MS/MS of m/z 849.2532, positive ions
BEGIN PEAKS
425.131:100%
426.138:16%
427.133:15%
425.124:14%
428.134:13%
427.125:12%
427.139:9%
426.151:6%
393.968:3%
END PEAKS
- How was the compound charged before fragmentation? [2M+H]+
- So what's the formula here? C18H24N4O4S2
- Which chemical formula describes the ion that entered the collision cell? C36H49N8O8S4+
- Which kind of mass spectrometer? Bruker timsTOF Pro 2
- Collision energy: 20 eV
- Collision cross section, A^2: 284.2
